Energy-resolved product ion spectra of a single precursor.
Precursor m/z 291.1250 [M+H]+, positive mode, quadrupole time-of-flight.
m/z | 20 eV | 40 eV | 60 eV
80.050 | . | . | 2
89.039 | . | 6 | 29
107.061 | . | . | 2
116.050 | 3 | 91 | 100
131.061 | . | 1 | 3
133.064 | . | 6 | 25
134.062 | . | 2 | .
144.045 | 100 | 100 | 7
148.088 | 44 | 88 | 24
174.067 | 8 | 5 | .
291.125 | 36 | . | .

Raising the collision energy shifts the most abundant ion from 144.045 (C9H6NO+) to 116.050 (C8H6N+).
Question: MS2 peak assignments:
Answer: 148.088 C8H10N3+, 144.045 C9H6NO+, 116.050 C8H6N+
Question: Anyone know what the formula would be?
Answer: C17H14N4O
Question: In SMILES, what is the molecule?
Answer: Cn1c(NC(=O)c2cccc3cc[nH]c23)nc2ccccc21
